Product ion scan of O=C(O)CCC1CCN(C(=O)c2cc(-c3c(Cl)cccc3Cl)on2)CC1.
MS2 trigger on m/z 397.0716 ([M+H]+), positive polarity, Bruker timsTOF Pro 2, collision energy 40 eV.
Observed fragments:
[
79.054   0.12,
81.070   0.16,
95.086   0.29,
105.070   0.37,
123.081   0.26,
138.092   0.24,
166.087   0.09,
172.956   0.39,
239.962   1.00,
361.050   0.14
]
